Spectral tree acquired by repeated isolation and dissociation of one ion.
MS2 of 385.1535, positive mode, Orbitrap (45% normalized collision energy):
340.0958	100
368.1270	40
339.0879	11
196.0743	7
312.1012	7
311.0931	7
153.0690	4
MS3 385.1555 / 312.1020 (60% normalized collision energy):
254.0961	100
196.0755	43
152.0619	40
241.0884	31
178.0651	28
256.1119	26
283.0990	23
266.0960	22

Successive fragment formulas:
C24H21N2O3+, minus C3H7NO gives C21H14NO2+
- The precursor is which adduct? [M+H]+
- From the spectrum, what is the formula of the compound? C24H20N2O3
- Can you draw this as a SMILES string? CCOc1cccc2cc(C(N)=O)c(=Nc3ccc(-c4ccccc4)cc3)oc12
